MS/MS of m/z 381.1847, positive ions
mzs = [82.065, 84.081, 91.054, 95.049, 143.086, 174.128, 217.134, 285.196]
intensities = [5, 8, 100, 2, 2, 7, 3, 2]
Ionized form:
[M+H]+
Which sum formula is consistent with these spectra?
C19H28N2O4S
Tentative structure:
COC1(CC(=O)NC2CCN(S(=O)(=O)Cc3ccccc3)CC2)CCC1
MS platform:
Bruker timsTOF Pro 2
Collision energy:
40 eV
CCS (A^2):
186.9
